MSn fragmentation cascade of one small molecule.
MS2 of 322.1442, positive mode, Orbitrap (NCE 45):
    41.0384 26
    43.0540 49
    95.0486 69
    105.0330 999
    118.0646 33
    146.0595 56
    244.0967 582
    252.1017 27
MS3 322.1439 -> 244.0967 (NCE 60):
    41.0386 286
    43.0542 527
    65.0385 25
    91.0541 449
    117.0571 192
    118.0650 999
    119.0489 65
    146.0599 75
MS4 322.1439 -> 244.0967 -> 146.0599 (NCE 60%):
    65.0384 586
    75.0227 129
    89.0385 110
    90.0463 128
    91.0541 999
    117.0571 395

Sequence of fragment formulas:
C20H20NO3+ -(C6H6)-> C14H14NO3+ -(C5H6O2)-> C9H8NO+
Question: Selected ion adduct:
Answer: [M+H]+
Question: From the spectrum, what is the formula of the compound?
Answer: C20H19NO3
Question: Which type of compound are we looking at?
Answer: Organic oxygen compounds > Organooxygen compounds
Question: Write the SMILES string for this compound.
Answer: Cc1c(C(=O)c2ccccc2)oc2cc(NC(=O)C(C)C)ccc12
